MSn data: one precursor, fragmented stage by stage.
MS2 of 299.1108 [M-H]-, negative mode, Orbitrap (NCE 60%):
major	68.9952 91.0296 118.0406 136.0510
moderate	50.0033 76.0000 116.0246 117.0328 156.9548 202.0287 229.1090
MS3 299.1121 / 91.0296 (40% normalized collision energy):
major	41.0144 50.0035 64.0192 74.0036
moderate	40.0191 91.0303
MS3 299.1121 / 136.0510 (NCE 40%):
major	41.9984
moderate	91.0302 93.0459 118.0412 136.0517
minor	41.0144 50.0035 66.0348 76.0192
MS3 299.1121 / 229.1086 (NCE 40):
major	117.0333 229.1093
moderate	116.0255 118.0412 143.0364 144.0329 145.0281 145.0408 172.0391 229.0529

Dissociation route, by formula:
C13H14F3N4O-, minus CHF3 gives C12H13N4O-
Deduce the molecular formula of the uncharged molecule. C13H15F3N4O. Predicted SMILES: CC(C)(C)C(NC(=O)c1ccnc2[nH]ncc12)C(F)(F)F.
